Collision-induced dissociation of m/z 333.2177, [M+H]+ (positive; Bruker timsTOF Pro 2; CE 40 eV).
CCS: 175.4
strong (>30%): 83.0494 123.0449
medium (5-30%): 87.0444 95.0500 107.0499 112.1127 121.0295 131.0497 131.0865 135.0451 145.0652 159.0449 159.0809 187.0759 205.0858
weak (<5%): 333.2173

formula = C19H28N2O3
groups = amide; primary amine; benzene ring; piperidine
smiles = CC(N)C1CCCN(C(=O)c2ccccc2OCC2CCCO2)C1
